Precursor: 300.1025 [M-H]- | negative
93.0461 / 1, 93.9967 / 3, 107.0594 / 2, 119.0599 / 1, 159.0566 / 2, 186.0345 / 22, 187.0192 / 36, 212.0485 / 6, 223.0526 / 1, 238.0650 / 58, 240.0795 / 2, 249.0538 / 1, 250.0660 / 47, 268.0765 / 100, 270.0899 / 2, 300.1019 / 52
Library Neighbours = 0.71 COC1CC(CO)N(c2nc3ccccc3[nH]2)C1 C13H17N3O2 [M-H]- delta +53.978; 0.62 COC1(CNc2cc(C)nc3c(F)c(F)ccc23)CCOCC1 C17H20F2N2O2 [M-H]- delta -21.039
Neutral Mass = 301.1096
Formula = C12H19N3O4S
Smiles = CNS(=O)(=O)c1ccc(N2CC(OC)CC2CO)nc1
Instrument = Bruker timsTOF Pro 2
Collision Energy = 20 eV
Ccs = 175.4
